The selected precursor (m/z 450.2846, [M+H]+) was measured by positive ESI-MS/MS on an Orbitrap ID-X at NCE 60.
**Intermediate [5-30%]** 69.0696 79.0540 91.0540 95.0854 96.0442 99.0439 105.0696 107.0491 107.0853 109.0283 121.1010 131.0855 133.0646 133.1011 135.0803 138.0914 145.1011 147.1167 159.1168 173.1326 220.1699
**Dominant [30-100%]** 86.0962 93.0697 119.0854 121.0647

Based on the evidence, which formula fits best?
C25H39NO6
State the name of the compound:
Amiaspochalasin I
Suggested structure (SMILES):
COC(=O)C=CC(O)C(O)CCC(C)=CC1C=C(C)C(C)C2C(CC(C)C)NC(=O)C12O
From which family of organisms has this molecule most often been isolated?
Trichocomaceae
